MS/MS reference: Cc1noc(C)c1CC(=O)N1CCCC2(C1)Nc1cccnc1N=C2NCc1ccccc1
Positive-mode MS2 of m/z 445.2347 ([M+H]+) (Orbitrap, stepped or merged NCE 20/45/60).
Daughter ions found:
# over 30%
91.054 [C7H7+], 445.234 [C25H29N6O2+]
# 5 to 30%
110.060 [C6H8NO+], 133.063 [C7H7N3+], 146.071 [C8H8N3+], 172.087 [C10H10N3+], 173.082 [C9H9N4+], 174.103 [C10H12N3+], 185.071 [C11H9N2O+], 191.129, 201.113 [C11H13N4+], 233.151, 328.177 [C17H22N5O2+]
# up to 5%
200.106, 277.145 [C17H17N4+], 338.161 [C18H20N5O2+]
